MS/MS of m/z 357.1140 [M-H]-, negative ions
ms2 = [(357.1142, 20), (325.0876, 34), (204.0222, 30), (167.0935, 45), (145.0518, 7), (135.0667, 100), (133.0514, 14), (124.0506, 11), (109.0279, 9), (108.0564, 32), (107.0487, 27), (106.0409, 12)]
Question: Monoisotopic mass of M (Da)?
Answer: 358.1197
Question: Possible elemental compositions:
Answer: C18H19ClN4O2 (+4.5 ppm), C15H25ClF2O3S (+8.9 ppm), C20H20ClFN2O (-9.9 ppm); 97 CHNOPSFCl formulas within 10 ppm
Question: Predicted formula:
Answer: C18H19ClN4O2
Question: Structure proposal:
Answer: COC1CN(Cc2ccc(-c3ccccc3Cl)o2)CC1c1c[nH]nn1
Question: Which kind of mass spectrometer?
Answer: Bruker timsTOF Pro 2
Question: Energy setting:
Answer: 40 eV
Question: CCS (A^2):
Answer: 186.8
